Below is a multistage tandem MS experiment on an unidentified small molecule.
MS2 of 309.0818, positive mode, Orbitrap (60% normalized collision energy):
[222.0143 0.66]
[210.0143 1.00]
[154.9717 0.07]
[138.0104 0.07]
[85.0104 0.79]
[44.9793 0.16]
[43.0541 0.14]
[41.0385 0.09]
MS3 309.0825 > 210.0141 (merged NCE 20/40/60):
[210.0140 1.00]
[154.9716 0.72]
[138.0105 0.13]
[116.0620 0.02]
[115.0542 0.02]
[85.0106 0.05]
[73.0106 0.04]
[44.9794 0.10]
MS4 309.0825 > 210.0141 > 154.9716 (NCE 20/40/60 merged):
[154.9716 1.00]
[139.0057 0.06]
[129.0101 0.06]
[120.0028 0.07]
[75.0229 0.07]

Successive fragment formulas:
C15H18ClN2OS+ -(C5H9NO)-> C10H9ClNS+ -(C3H5N)-> C7H4ClS+
1. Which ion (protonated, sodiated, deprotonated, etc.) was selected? [M+H]+
2. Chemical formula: C15H17ClN2OS
3. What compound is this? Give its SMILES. CCCC(=O)NCCc1csc(-c2ccc(Cl)cc2)n1
4. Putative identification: Azoramide
